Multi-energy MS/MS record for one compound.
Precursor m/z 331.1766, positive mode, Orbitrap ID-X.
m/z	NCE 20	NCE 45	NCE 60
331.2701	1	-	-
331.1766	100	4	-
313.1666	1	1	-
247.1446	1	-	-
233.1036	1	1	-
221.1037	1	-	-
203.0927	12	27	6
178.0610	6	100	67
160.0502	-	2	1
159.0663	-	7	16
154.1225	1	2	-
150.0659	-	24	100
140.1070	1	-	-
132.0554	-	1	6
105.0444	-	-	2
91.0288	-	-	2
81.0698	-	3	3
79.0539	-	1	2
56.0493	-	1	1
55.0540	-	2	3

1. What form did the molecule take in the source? [M+H]+
2. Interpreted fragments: 203.0927 C10H11N4O+; 159.0663 C8H7N4+
3. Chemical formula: C17H22N4O3
4. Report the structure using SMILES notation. Cn1cnc2c(C(=O)N3CCOCC4(CCOCC4)C3)ccnc21
